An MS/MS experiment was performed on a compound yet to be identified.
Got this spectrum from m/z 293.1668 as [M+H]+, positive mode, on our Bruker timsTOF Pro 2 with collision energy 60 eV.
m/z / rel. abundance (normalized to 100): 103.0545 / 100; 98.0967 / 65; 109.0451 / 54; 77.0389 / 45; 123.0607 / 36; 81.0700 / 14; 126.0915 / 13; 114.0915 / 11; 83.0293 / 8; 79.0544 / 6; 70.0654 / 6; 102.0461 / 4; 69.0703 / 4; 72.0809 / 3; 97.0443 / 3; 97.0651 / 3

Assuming [M+H]+, what neutral mass results? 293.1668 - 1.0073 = 292.1595 Da.
Entry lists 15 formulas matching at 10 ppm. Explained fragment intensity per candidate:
C16H21FN2O2 +2.8 ppm, 98%
C16H24N2OS -4.8 ppm, 72%
C19H20N2O +6.7 ppm, 72%
C9H18F2N8O +8.1 ppm, 73%
Formula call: C16H21FN2O2 | +2.8 ppm | RDBE 7
Fragment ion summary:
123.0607 C8H8F+, loss of C8H14N2O2
109.0451 C7H6F+, loss of C9H16N2O2; fluorobenzyl
103.0545 C8H7+, loss of C8H15FN2O2
98.0967 C6H12N+, loss of C10H10FNO2
77.0389 C6H5+, loss of C10H17FN2O2; phenyl
The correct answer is 1-[3-(2-fluorophenyl)propanoyl]-6-methylpiperidine-3-carboxamide, C16H21FN2O2, SMILES CC1CCC(C(N)=O)CN1C(=O)CCc1ccccc1F.
